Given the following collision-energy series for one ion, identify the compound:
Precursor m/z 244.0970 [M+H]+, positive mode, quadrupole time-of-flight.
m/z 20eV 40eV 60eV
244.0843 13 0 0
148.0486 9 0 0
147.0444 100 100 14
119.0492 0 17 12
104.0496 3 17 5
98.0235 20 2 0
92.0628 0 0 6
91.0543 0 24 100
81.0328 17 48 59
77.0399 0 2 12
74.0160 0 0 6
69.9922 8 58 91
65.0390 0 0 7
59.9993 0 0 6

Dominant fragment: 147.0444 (C9H7O2+) at low energy, 91.0543 (C7H7+) at high energy.
Write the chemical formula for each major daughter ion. 147.0444 C9H7O2+, 119.0492 C8H7O+, 104.0496 C7H6N+, 91.0543 C7H7+, 81.0328 C5H5O+, 77.0399 C6H5+. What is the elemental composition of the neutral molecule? C14H13NO3. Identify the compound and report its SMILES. O=C(NCc1ccco1)c1ccc2c(c1)CCO2.
